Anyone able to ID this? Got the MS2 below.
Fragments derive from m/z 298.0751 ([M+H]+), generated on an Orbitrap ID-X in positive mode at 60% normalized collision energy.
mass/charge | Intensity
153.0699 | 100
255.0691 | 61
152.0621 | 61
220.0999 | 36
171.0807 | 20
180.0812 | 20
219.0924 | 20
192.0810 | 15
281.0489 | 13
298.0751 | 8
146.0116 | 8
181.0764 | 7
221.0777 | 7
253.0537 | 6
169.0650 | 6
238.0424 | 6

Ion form [M+H]+; neutral M computed as 298.0751 - 1.0073 = 297.0678.
At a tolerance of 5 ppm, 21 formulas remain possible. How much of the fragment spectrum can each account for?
C12H13FN3O3P -0.1 ppm, 88%
C11H9F2N5O3 +1.6 ppm, 89%
C16H12ClN3O +3.1 ppm, 98%
C15H12N3O2P +3.7 ppm, 98%
The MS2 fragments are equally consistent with C16H12ClN3O and with C15H12N3O2P; C16H12ClN3O is the formula (+3.1 ppm, RDBE 12).
Explained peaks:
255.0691 C15H12ClN2+, loss of CHNO
220.0999 C15H12N2+, loss of CHClNO
219.0924 C15H11N2+, loss of CH2ClNO
153.0699 C12H9+, loss of C4H4ClN3O
152.0621 C12H8+, loss of C4H5ClN3O
Parts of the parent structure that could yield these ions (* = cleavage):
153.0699 *c1cccc(-c2ccccc2)c1
152.0621 *c1cccc(-c2ccccc2)c1
Final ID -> Nc1nc(=O)n(-c2cccc(-c3ccccc3)c2)cc1Cl | C16H12ClN3O
